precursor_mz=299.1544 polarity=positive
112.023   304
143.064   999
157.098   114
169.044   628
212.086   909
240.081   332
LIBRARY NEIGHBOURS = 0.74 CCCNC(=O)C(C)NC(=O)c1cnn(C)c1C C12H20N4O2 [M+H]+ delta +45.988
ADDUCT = [M+H]+
FORMULA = C13H22N4O2S
FRAGMENTS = 240.081 C10H14N3O2S+; 212.086 C9H14N3OS+; 169.044 C7H9N2OS+; 143.064 C6H11N2S+; 112.023 C5H6NS+
NAME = 2-({methyl[(2-methyl-1,3-thiazol-4-yl)methyl]carbamoyl}amino)-N-propylpropanamide
SMILES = CCCNC(=O)C(C)NC(=O)N(C)Cc1csc(C)n1
INSTRUMENT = Bruker timsTOF Pro 2
COLLISION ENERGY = 20 eV
